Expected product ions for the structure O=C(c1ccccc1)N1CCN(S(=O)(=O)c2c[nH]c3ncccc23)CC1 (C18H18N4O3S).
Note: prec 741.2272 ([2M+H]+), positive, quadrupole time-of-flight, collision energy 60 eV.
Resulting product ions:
(77.0405 5%), (105.0343 100%), (133.0411 10%), (191.1193 29%)
CCS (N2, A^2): 254.0
